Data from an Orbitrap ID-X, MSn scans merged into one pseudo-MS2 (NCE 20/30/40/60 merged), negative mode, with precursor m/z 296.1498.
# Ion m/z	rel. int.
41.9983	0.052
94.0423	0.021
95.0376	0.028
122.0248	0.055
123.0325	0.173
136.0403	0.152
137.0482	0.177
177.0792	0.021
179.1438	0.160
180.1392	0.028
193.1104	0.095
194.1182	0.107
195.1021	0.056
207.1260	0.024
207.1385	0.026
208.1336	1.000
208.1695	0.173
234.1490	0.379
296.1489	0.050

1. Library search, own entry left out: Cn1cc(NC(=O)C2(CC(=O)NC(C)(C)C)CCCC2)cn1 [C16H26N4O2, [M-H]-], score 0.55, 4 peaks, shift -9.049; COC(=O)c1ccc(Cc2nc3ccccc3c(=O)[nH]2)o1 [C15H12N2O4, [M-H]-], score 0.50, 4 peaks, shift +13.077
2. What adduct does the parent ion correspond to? [M-H]-
3. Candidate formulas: C10H24ClN5O3 (+1.0 ppm), C9H24N5O4P (+1.6 ppm), C15H23NO5 (-1.8 ppm), C16H27NS2 (-4.8 ppm); 9 CHNOPSFCl formulas within 5 ppm
4. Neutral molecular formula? C15H23NO5
5. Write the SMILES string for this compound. CCCCCCC1=C(C)C(=O)N(C(C(=O)O)C(C)O)C1=O
